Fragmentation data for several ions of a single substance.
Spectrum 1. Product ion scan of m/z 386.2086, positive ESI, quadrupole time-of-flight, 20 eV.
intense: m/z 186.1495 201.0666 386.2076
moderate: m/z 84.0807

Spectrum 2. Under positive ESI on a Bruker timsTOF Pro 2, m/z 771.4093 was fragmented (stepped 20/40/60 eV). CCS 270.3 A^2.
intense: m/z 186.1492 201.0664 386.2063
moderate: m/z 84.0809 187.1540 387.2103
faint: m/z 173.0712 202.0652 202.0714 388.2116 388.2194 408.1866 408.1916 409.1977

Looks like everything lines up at 385.2013 from 386.2086 as [M+H]+, 385.2010 from 771.4093 as [2M+H]+ neutral.
- Which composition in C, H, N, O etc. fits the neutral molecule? C21H27N3O4
- Fragment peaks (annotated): from the [M+H]+ precursor, 201.0666 C11H9N2O2+; 186.1495 C10H20NO2+; 84.0807 C5H10N+
- Suggested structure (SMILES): O(CC1CCCO1)C1CCN(C(=O)CCc2nc3ccccc3c(=O)[nH]2)CC1
- Exam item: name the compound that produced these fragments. 2-(3-oxo-3-{4-[(oxolan-2-yl)methoxy]piperidin-1-yl}propyl)-3,4-dihydroquinazolin-4-one
